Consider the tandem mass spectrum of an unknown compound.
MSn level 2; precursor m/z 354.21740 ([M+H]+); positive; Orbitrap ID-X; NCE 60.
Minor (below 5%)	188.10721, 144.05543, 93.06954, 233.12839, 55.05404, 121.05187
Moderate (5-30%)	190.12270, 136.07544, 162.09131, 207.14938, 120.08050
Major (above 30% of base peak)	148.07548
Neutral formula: C21H27N3O2
Structure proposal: COc1ccccc1N1CCC(CNC(=O)c2cc3c([nH]2)CCCC3)C1
